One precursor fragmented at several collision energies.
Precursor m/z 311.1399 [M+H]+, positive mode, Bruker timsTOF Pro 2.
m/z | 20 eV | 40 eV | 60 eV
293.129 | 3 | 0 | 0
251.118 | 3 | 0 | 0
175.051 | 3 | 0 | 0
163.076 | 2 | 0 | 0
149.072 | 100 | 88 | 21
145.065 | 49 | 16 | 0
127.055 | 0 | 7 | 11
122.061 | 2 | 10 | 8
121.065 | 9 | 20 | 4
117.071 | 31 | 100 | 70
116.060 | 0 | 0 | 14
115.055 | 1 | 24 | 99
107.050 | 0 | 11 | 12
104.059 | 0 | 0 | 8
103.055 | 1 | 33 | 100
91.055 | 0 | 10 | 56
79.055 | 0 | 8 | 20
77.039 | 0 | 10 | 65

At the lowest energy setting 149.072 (C8H9N2O+) is the base peak; at the highest, 103.055 (C8H7+) is.
Fragments	149.072 C8H9N2O+, 121.065 C8H9O+, 117.071 C9H9+, 115.055 C9H7+, 107.050 C7H7O+, 103.055 C8H7+, 91.055 C7H7+, 79.055 C6H7+
Formula	C18H18N2O3
Name	4-[5-(2-hydroxy-3-phenylpropyl)-1,2,4-oxadiazol-3-yl]-2-methylphenol
Smiles	Cc1cc(-c2noc(CC(O)Cc3ccccc3)n2)ccc1O
